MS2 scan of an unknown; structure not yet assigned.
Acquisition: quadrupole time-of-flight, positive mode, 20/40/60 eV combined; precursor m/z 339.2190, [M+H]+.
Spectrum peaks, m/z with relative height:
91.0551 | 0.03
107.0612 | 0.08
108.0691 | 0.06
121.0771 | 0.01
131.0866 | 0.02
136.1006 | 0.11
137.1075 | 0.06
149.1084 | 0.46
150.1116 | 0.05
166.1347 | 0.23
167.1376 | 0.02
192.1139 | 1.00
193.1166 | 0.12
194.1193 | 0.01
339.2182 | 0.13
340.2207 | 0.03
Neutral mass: 338.2107. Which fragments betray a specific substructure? 91.0551 = benzyl/tropylium. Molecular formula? C20H26N4O. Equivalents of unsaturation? 10. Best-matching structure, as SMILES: C1(CNC(=O)NCCc2cn3c(n2)CCCC3)CC1c1ccccc1.
